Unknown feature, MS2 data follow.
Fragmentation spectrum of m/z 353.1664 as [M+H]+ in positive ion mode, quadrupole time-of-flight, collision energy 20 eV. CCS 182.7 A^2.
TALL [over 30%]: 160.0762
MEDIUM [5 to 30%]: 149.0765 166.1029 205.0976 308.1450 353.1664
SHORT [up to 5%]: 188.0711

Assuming [M+H]+, what neutral mass results? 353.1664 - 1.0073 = 352.1591 Da.
Searched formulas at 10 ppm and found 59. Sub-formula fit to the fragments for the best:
C12H23F2N6O2P +0.9 ppm, 100%
C21H21FN2O2 +1.2 ppm, 100%
C18H22F2N2O3 -2.1 ppm, 96%
Parsimony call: C21H21FN2O2 (+1.2 ppm, RDBE 12) beats C12H23F2N6O2P, which covers the fragments equally but needs more heteroatom kinds.
Main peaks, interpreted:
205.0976 C11H13N2O2+, loss of C10H9F
188.0711 C11H10NO2+, loss of C10H12FN
166.1029 C10H13FN+, loss of C11H9NO2
160.0762 C10H10NO+, loss of C11H12FNO
149.0765 C10H10F+, loss of C11H12N2O2
Assigned: N-{[1-(3-fluorophenyl)cyclopropyl]methyl}-2-(5-methoxy-1H-indol-3-yl)acetamide / C21H21FN2O2 / COc1ccc2[nH]cc(CC(=O)NCC3(c4cccc(F)c4)CC3)c2c1
